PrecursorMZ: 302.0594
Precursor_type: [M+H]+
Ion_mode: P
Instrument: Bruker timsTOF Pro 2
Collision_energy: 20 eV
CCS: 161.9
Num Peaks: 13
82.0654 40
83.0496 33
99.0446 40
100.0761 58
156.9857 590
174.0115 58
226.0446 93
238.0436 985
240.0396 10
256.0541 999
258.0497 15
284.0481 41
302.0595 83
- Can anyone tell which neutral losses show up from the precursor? CH2O2 (formic acid (or H2O + CO)) to 256.0541
- Best-fit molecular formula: C13H13ClFNO4
- Which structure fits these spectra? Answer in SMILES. OC(=O)C1(NC(=O)c2cc(Cl)ccc2F)CCOCC1
